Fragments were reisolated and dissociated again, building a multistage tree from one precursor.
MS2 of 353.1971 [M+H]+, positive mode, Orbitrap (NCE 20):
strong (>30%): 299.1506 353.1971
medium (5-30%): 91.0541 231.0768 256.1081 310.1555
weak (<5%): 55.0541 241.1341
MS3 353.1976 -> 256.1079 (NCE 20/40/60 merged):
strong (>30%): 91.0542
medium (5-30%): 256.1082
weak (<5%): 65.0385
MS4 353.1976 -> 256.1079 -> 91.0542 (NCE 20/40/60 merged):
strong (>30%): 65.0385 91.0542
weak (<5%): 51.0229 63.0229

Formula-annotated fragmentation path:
C20H25N4O2+ -(C6H11N)-> C14H14N3O2+ -(C7H7N3O2)-> C7H7+
Which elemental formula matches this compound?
C20H24N4O2
What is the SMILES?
O=C(c1cnc(OCc2ccccc2)cn1)N1CCN(CC2CC2)CC1
